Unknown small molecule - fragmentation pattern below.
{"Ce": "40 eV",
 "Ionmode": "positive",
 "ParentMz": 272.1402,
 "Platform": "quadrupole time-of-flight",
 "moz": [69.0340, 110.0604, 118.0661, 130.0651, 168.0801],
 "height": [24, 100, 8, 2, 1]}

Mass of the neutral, [M+H]+ basis: 272.1402 - 1.0073 = 271.1329 Da
Elemental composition C15H17N3O2 (+3.1 ppm, RDBE 9), picked from 18 formulas within 10 ppm.
Fragments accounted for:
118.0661 C8H8N+, loss of C7H10N2O2
110.0604 C6H8NO+, loss of C9H10N2O
Taken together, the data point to n1c(C)oc(C)c1CN1c2ccccc2CC1C(N)=O (C15H17N3O2).
